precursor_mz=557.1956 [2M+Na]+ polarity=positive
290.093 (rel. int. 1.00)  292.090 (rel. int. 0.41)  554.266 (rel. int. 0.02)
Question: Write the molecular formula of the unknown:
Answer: C14H18ClNO2
Question: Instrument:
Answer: Bruker timsTOF Pro 2
Question: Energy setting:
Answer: 20 eV
Question: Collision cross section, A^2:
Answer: 223.0
